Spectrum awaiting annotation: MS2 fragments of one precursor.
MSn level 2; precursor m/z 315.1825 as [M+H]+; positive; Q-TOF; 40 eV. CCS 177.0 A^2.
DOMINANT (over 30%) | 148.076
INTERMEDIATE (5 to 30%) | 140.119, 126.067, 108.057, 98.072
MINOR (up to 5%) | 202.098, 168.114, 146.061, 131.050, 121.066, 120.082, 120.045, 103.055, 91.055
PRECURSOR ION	C17H23N4O2+
FRAGMENTS	148.076 C9H10NO+, 140.119 C7H14N3+, 98.072 C4H8N3+
FORMULA	C17H22N4O2
SMILES	Cc1cc(NC(=O)C2NCCOc3ccccc32)nn1C(C)C
